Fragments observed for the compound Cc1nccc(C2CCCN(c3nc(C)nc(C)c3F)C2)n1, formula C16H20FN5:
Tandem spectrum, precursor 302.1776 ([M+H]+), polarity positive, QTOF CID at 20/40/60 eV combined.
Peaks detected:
120.081 : 52
132.070 : 50
133.076 : 28
135.092 : 90
142.078 : 60
145.077 : 145
146.084 : 189
154.078 : 71
161.108 : 267
168.094 : 30
180.093 : 34
302.178 : 999
